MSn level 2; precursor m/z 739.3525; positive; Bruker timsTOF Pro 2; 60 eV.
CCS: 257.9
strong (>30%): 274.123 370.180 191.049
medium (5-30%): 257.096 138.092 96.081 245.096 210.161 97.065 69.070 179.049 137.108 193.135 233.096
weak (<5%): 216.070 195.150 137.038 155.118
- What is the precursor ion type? [2M+H]+
- Computed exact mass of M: 369.1722
- Which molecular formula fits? C17H27N3O4S
- Which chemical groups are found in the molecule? amide; lactam; sulfonamide
- Connectivity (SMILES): C1(S(=O)(=O)NC2CCC(=O)NC23CCC3)CN(C(=O)C2CCCC2)C1
